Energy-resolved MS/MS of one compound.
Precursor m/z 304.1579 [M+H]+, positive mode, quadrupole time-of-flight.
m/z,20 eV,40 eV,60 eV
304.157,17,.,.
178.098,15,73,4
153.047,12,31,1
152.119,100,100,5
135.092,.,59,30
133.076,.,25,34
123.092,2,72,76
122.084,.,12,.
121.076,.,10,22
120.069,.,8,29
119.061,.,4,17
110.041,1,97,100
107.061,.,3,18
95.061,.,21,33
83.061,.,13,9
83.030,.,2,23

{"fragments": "178.098 C9H12N3O+; 153.047 C7H6FN2O+; 135.092 C8H11N2+; 133.076 C8H9N2+; 121.076 C7H9N2+; 110.041 C6H5FN+; 107.061 C6H7N2+; 95.061 C5H7N2+", "formula": "C15H18FN5O", "smiles": "Cn1ccnc1C1CCN(C(=O)NCc2ncccc2F)C1"}
